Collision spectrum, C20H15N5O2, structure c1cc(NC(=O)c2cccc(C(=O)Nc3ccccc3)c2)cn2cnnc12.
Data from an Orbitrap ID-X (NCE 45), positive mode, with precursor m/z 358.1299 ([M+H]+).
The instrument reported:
# S [> 30 %]
108.056; 224.071 [C14H10NO2+]; 237.077 [C13H9N4O+]; 265.072 [C14H9N4O2+]; 283.083
# M [5–30 %]
136.051; 161.046 [C7H5N4O+]; 170.060; 181.076; 191.060 [C13H7N2+]; 194.071; 196.063; 208.063; 209.072 [C13H9N2O+]; 210.066; 238.061
